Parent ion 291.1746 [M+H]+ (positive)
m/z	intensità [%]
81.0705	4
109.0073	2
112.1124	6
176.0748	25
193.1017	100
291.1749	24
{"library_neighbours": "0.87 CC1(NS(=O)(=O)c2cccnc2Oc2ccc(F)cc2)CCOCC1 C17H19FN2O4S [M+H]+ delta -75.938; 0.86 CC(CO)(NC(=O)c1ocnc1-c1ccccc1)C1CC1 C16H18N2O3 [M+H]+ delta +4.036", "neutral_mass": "290.1664", "formula": "C13H26N2O3S", "groups": "alcohol, sulfonamide, piperidine", "smiles": "CC1CC(C)CN(S(=O)(=O)NC2CCC(O)CC2)C1", "instrument": "Bruker timsTOF Pro 2", "collision_energy": "20 eV", "ccs": "168.1"}
